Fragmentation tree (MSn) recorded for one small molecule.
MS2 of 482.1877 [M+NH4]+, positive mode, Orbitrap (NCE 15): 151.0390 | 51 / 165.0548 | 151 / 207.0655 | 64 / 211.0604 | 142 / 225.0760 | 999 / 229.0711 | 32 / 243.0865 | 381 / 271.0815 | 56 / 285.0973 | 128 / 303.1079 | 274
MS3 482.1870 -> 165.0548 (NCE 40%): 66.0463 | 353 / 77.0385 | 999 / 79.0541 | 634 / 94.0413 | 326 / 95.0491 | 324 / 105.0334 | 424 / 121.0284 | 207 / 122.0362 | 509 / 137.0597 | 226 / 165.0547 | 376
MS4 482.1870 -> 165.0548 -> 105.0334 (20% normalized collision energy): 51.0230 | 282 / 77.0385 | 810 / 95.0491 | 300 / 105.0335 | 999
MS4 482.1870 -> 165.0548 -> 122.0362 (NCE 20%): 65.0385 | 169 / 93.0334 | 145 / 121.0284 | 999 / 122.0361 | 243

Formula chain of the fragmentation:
C19H32NO13+ -(C10H23NO10)-> C9H9O3+ -(C2H4O2)-> C7H5O+
C19H32NO13+ -(C10H23NO10)-> C9H9O3+ -(C2H3O)-> C7H6O2+
formula: C19H28O13
np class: Terpenoids; Monoterpenoids
smiles: C1(CO)OC(OC2OC=C(C(=O)OC)C(CC(=O)O)C2C(C)OC(C)=O)C(O)C(O)C1O
name: Diderroside
